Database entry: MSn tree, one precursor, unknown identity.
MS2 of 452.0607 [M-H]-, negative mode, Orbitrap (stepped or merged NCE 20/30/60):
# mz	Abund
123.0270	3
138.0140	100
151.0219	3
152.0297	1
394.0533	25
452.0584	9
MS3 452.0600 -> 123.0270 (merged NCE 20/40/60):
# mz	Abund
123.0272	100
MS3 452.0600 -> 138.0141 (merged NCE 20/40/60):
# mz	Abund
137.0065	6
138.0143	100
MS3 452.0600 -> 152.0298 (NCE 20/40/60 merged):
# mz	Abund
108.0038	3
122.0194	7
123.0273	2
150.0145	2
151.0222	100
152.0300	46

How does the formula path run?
C21H17F3NO3S2- -(C14H10F3NO3S)-> C7H7S-
C21H17F3NO3S2- -(C14H11F3NO2S)-> C7H6OS-
C21H17F3NO3S2- -(C13H9F3NO2S)-> C8H8OS-
FORMULA: C21H18F3NO3S2
CLASS: Benzene and substituted derivatives / Phenoxyacetic acid derivatives
SMILES: Cc1cc(SCc2sc(-c3ccc(C(F)(F)F)cc3)nc2C)ccc1OCC(=O)O
